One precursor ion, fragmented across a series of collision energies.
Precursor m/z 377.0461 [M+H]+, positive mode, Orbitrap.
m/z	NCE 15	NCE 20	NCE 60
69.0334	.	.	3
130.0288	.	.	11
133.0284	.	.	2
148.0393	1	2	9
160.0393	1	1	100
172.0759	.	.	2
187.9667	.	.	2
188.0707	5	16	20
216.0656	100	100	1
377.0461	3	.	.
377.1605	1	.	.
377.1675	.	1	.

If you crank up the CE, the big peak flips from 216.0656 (C12H10NO3+) to 160.0393 (C9H6NO2+).
Fragments	216.0656 C12H10NO3+; 188.0707 C11H10NO2+; 160.0393 C9H6NO2+; 130.0288 C8H4NO+
Formula	C18H14Cl2N2O3
Smiles	O=C(CCCN1C(=O)c2ccccc2C1=O)Nc1cccc(Cl)c1Cl
